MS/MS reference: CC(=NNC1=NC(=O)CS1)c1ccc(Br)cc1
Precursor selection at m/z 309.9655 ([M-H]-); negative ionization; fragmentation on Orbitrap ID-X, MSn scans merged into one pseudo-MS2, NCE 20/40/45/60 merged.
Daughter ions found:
Intense (>30%):
309.9646 [C11H9BrN3OS-]
Moderate (5-30%):
78.9188 [Br-] 235.9824 [C9H7BrN3-]
